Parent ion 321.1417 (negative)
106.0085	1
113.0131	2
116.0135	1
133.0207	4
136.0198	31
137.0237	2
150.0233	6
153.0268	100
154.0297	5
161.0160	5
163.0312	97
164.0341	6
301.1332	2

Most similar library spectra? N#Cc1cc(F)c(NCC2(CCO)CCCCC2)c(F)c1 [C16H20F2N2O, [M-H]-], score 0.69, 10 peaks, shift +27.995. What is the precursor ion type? [M-H]-. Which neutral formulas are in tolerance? C17H20F2N2O2 (-1.0 ppm), C9H19FN8O4 (-7.3 ppm), C15H22N4O2S (+8.2 ppm); 39 CHNOPSFCl formulas within 10 ppm. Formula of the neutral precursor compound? C17H20F2N2O2. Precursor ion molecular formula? C17H19F2N2O2-. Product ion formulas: 153.0268 C7H3F2N2-; 133.0207 C7H2FN2-. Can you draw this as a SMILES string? N#Cc1cc(F)c(NCC2CCC3(CCOCC3)C2O)c(F)c1. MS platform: Bruker timsTOF Pro 2. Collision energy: 40 eV. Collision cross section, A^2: 195.4.
